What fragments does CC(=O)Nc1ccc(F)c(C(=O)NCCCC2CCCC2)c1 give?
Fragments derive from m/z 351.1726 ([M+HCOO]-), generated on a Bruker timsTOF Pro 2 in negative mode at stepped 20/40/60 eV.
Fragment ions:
82.029, 0.02 C4H4NO-; 90.035, 0.07 C6H4N-; 110.041, 0.29 C6H5FN-; 132.048, 0.10;
132.054, 0.03; 136.020, 0.03 C7H3FNO-; 152.052, 0.25 C8H7FNO-; 152.057, 0.04;
263.156, 0.02; 264.159, 0.03; 305.168, 1.00 C17H22FN2O2-
